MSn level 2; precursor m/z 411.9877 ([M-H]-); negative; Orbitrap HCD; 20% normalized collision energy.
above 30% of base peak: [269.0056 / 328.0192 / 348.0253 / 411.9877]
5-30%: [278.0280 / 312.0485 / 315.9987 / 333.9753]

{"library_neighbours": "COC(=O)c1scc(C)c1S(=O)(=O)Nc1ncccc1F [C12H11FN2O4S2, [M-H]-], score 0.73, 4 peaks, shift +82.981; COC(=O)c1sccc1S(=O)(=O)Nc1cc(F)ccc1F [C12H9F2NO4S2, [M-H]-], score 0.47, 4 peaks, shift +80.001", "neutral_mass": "412.9959", "formula": "C17H13ClFNO4S2", "precursor_ion": "C17H12ClFNO4S2-", "smiles": "COC(=O)c1sc2cccc(F)c2c1S(=O)(=O)Nc1ccc(C)c(Cl)c1"}
